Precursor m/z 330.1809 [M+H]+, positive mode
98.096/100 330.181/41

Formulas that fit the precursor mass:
C16H25F2N3S (-0.3 ppm), C15H27ClF3NO (+0.9 ppm), C18H23N3O3 (-1.0 ppm), C11H23N9OS (-3.0 ppm), C18H26ClF2N (+4.4 ppm); 17 CHNOPSFCl formulas within 5 ppm
Molecular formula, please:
C18H23N3O3
Key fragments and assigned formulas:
98.096 C6H12N+
Putative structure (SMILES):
CCOC(=O)c1[nH]c2ccccc2c1NC(=O)CN1CCCCC1
Which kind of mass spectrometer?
Orbitrap ID-X
CE:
20% (normalized)
